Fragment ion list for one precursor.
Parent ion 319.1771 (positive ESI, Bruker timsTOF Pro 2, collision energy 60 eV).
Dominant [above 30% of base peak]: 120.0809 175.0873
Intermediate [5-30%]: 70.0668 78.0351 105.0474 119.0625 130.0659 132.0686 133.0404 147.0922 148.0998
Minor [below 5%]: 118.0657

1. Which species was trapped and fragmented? [M+H]+
2. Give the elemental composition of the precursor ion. C16H23N4O3+
3. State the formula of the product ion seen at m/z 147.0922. C9H11N2+
4. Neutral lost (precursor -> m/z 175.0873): C6H12N2O2
5. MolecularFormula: C16H22N4O3
6. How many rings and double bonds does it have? 8
7. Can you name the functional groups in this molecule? amide; methoxy; aniline nitrogen; pyridine; pyrrolidine
8. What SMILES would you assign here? COC1CC(C(N)=O)N(C(=O)c2ccc(N3CCCC3)nc2)C1
